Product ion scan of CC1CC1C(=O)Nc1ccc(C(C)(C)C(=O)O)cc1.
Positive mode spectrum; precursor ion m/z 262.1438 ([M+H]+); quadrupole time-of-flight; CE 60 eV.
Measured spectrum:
s (>30%): 77.040,91.055,93.058,94.066,106.066,115.055,119.073,134.097. m (5-30%): 79.056,81.035,83.050,108.045,117.058,117.071,118.066,132.081.
